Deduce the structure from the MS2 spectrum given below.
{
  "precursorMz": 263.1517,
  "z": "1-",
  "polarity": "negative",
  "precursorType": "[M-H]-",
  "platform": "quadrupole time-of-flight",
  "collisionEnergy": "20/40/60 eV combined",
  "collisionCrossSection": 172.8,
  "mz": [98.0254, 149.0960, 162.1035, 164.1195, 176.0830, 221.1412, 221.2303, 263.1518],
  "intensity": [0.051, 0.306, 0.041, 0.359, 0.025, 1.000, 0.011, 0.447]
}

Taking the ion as [M-H]-, the neutral mass is 263.1517 + 1.0073 = 264.1590 Da.
With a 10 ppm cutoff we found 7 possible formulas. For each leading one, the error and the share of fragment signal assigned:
C13H20N4O2 +1.3 ppm, 99%
C8H21ClN8 +4.6 ppm, 79%
C11H25N2O3P -4.9 ppm, 82%
Fragment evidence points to C13H20N4O2; deviation +1.3 ppm, 6 rings plus double bonds.
Working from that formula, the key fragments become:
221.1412 C11H17N4O-, loss of ketene (C2H2O)
164.1195 C9H14N3-, loss of C4H5NO2
162.1035 C9H12N3-, loss of C4H7NO2
98.0254 C4H4NO2-, loss of C9H15N3
Answer: C13H20N4O2, CC(=O)NCC(=O)Nc1cc(C2CCCC2)nn1C
